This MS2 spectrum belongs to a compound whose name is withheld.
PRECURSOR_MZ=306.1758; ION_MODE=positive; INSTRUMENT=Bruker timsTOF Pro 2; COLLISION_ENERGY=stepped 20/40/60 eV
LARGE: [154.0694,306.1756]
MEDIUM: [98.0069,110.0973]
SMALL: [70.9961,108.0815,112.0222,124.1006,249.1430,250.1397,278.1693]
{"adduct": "[M+H]+", "neutral_mass": "305.1674", "fragments": "154.0694 C8H12NS+, 98.0069 C4H4NS+", "formula": "C15H23N5S", "rdbe": "7", "groups": "secondary amine; piperidine; thiazole", "smiles": "CC(C)(C)c1nc(Cn2cc(C3CCNCC3)nn2)cs1"}
